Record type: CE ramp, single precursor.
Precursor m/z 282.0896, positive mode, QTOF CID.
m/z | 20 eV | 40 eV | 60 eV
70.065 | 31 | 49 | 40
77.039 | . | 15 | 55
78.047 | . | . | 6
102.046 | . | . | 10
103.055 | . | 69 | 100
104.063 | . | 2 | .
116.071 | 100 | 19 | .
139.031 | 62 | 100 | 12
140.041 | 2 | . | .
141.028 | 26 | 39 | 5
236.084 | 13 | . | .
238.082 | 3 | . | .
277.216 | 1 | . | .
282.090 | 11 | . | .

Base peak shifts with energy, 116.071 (C5H10NO2+) first, then 103.055 (C8H7+) at the top of the ramp.
Adduct: [M+H]+
Formula: C14H16ClNO3
Smiles: CC(C(=O)N1CCCC1C(=O)O)c1cccc(Cl)c1
